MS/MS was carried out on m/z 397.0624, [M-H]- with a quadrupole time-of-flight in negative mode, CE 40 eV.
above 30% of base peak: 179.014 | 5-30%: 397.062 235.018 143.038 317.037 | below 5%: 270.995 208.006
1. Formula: C17H19ClN2O5S
2. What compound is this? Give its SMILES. COCCN(Cc1ccco1)S(=O)(=O)c1cc2c(cc1Cl)CCC(=O)N2
